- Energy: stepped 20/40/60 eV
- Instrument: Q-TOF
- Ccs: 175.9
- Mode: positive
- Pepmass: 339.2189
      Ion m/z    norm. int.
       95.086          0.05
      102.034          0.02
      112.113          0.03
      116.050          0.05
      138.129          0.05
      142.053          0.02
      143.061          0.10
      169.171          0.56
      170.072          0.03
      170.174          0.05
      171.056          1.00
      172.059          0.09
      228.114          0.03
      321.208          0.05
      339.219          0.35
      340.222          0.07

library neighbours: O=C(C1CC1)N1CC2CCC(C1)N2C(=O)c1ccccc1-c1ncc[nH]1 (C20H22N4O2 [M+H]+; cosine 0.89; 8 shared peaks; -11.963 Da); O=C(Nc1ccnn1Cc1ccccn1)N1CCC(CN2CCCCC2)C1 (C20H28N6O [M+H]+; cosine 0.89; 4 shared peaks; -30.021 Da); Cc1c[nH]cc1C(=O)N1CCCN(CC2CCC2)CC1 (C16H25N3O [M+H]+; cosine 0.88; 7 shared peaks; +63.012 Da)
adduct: [M+H]+
formula: C20H26N4O
fragments: 321.208 C20H25N4+, 171.056 C10H7N2O+, 169.171 C10H21N2+, 143.061 C9H7N2+, 138.129 C9H16N+, 116.050 C8H6N+, 112.113 C7H14N+, 95.086 C7H11+
neutral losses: H2O (water) to 321.208
smiles: CN1CCN(C(=O)c2ccccc2-c2ncc[nH]2)CC12CCCCC2
